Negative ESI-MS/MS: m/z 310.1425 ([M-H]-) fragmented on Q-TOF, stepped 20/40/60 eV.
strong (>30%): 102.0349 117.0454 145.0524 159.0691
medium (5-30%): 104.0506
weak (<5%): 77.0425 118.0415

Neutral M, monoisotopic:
311.1495
Give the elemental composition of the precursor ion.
C15H16N7O-
What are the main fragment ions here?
159.0691 C8H7N4-; 145.0524 C7H5N4-
Which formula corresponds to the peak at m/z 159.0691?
C8H7N4-
Neutral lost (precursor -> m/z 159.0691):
C7H9N3O
Which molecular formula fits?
C15H17N7O
Calculate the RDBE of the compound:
11
Functional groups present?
amide; benzene ring; pyrazole
Any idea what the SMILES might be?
Cc1nn(C)c(C)c1NC(=O)Cn1nnc(-c2ccccc2)n1
Any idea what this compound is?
2-(5-phenyl-2H-1,2,3,4-tetrazol-2-yl)-N-(1,3,5-trimethyl-1H-pyrazol-4-yl)acetamide
